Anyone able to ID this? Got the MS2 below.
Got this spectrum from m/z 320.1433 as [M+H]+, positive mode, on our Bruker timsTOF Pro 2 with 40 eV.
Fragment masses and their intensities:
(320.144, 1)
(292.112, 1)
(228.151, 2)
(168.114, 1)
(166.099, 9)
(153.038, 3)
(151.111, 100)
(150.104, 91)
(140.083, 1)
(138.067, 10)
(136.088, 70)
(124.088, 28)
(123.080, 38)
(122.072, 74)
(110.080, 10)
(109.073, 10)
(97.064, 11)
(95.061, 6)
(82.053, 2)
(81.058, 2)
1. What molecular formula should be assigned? C16H21N3O2S
2. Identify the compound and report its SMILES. Cc1ccc(S(=O)(=O)Cc2nnc(C3CCC3)n2C)cc1C
